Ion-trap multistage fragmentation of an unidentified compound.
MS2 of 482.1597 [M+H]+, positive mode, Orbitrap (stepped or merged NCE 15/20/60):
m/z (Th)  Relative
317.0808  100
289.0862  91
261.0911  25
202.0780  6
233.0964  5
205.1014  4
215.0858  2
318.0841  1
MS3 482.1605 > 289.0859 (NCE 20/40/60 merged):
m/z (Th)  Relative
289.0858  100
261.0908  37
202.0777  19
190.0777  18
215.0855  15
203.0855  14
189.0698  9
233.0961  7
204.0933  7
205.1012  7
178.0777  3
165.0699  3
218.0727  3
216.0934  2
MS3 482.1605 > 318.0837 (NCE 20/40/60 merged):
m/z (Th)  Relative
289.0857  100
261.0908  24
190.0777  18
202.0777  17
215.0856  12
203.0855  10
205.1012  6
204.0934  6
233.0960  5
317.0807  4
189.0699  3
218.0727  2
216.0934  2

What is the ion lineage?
C29H24NO6+ -(C10H11NO3)-> C19H13O3+
FORMULA: C29H23NO6
CLASS: Organic acids and derivatives / Carboxylic acids and derivatives
NAME: EiM07-29223
SMILES: Cc1c(CC(=O)NC(Cc2ccccc2)C(=O)O)c(=O)oc2cc3occ(-c4ccccc4)c3cc12
